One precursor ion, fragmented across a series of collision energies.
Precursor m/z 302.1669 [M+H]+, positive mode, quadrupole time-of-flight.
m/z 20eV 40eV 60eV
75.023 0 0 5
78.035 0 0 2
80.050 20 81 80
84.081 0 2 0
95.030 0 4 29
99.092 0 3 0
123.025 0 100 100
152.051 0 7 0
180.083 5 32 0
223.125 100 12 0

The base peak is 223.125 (C12H16FN2O+) when the collision energy is low and 123.025 (C7H4FO+) when it is high.
formula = C17H20FN3O
smiles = O=C(c1ccccc1F)N1CCCN(Cc2cc[nH]c2)CC1
